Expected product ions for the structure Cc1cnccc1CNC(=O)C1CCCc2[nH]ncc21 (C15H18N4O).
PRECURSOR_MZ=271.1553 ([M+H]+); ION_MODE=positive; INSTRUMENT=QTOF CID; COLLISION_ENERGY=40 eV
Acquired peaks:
121.076, 100 C7H9N2+; 106.065, 32 C7H8N+
94.065, 25 C6H8N+; 271.156, 18 C15H19N4O+
107.070, 17; 123.092, 7 C7H11N2+
149.072, 7 C8H9N2O+; 77.039, 4 C6H5+
93.058, 2 C6H7N+; 79.055, 2
80.050, 2 C5H6N+; 81.045, 2 C4H5N2+
104.050, 2 C7H6N+
CCS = 169.8
